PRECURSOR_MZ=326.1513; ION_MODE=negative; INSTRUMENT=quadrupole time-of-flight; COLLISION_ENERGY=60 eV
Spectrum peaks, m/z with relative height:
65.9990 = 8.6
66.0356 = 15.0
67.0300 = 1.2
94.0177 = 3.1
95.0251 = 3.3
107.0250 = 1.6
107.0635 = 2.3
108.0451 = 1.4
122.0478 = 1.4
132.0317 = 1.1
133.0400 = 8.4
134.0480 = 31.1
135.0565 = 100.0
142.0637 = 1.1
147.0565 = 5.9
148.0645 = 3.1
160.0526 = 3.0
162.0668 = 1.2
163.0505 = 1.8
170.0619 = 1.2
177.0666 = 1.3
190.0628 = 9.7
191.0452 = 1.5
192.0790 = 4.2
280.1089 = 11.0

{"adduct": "[M-H]-", "formula": "C18H21N3O3", "groups": "amide; alcohol; benzene ring; pyrimidine", "smiles": "CN(C(=O)c1cc(=O)[nH]c(C2CC2)n1)C(CCO)c1ccccc1"}
